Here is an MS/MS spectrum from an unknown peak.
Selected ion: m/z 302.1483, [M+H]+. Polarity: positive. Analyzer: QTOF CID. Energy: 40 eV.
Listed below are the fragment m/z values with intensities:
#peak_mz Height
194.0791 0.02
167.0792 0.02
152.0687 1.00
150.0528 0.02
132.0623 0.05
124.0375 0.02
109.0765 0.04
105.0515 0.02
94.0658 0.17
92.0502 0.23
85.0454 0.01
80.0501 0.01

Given [M+H]+, one obtains M = 302.1483 - 1.0073 = 301.1410 Da.
29 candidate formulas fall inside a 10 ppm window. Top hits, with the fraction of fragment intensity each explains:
C9H16FN9O2 -0.3 ppm, 100%
C14H18F3N3O +2.7 ppm, 100%
C12H23F3NO2P -2.7 ppm, 100%
Tie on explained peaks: C14H18F3N3O vs C9H16FN9O2. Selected C14H18F3N3O at +2.7 ppm, RDBE 6.
Given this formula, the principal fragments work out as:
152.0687 C6H9F3N+, loss of C8H10N2O
132.0623 C6H8F2N+, loss of C8H11FN2O
109.0765 C6H9N2+, loss of C8H10F3NO
Bond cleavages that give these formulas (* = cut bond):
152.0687 *C1CCC(C(F)(F)F)N(*)C1
109.0765 *NCc1cccnc1
Spectrum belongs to 1-(5-{[(pyridin-3-yl)methyl]amino}-2-(trifluoromethyl)piperidin-1-yl)ethan-1-one (C14H18F3N3O); structure given as CC(=O)N1CC(NCc2cccnc2)CCC1C(F)(F)F.
